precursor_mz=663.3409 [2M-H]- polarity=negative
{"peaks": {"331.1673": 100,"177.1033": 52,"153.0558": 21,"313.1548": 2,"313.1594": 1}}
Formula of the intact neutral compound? C18H24N2O4
Formula, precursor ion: C36H47N4O8-
Structure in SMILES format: CC(C)NC(=O)c1ccc(NC(=O)CC2(C(=O)O)CCCC2)cc1
Which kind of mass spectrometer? Bruker timsTOF Pro 2
Energy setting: 40 eV
Collision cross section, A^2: 253.4
